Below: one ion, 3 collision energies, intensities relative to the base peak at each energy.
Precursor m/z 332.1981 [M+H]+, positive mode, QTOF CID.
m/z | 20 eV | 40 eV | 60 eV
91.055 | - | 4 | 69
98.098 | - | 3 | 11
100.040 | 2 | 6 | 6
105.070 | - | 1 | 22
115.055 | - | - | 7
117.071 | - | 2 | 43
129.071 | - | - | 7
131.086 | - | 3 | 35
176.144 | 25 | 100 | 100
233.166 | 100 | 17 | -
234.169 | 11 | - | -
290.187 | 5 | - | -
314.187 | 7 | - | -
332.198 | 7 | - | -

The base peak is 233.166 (C14H21N2O+) when the collision energy is low and 176.144 (C12H18N+) when it is high.
Peak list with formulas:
233.166 C14H21N2O+, 176.144 C12H18N+, 131.086 C10H11+, 117.071 C9H9+, 105.070 C8H9+, 98.098 C6H12N+, 91.055 C7H7+
What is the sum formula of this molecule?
C18H25N3O3
Resolved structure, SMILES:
CC(=O)NCC(=O)NCC(=O)N1CCCC(c2ccccc2)CC1
